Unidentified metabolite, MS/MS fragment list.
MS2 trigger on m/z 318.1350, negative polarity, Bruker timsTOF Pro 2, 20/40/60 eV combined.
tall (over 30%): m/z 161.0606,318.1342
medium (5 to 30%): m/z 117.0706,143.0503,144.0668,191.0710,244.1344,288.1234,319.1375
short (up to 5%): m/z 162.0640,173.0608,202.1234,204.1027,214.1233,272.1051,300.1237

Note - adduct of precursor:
[M-H]-
Neutral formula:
C17H21NO5
Predicted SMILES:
O=C(O)CC1CN(C(=O)CC2OCCc3ccccc32)CCO1
